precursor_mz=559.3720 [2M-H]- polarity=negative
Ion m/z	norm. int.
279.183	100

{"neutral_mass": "280.1899", "formula": "C14H24N4O2", "fragments": "279.183 C14H23N4O2-", "instrument": "Bruker timsTOF Pro 2", "collision_energy": "stepped 20/40/60 eV", "ccs": "237.0"}
